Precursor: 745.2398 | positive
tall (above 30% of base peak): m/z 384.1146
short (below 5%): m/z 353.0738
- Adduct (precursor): [2M+Na]+
- Give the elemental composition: C15H18F3N3O4
- How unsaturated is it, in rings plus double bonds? 7
- Instrument: Bruker timsTOF Pro 2
- Which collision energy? 40 eV
- CCS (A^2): 254.6
